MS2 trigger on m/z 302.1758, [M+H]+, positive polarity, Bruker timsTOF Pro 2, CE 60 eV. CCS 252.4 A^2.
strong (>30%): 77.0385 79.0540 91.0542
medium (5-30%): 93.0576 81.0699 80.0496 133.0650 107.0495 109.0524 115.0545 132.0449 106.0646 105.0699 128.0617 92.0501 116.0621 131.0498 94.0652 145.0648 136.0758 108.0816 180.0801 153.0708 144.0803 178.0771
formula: C18H23NO3
smiles: C1CCCc2c(COc3ccc(CCC(C)O)cc3)noc21
name: 4-{4-[(4,5,6,7-tetrahydro-1,2-benzoxazol-3-yl)methoxy]phenyl}butan-2-ol
